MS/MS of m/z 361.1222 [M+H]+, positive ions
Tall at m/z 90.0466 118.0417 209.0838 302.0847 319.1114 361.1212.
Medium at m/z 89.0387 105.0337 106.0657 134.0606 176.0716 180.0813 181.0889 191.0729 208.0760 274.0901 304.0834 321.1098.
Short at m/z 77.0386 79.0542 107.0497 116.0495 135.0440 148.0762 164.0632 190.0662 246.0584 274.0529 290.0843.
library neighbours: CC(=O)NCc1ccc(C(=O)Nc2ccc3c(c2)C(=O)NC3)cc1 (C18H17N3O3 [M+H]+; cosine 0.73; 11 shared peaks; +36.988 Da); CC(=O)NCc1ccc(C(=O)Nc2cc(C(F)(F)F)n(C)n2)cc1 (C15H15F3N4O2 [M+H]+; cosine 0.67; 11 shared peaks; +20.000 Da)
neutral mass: 360.1144
formula: C18H20N2O4S
precursor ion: C18H21N2O4S+
diagnostic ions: 105.0337 = benzoyl
smiles: CCS(=O)(=O)c1ccc(NC(=O)c2ccc(CNC(C)=O)cc2)cc1
instrument: Bruker timsTOF Pro 2
collision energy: stepped 20/40/60 eV
ccs: 175.6
